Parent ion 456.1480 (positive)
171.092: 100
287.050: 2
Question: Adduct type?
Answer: [M+H]+
Question: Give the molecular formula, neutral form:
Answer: C25H21N5O2S
Question: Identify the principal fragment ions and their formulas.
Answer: 171.092 C11H11N2+
Question: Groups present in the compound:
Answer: amide, benzene ring, imidazole, thiazole, pyrimidine
Question: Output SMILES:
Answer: c1cnc(C(NC(=O)c2cnc3sc(Cc4ccccc4)cn3c2=O)c2ccccc2)n1C
Question: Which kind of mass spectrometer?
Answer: Orbitrap ID-X
Question: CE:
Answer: NCE 30
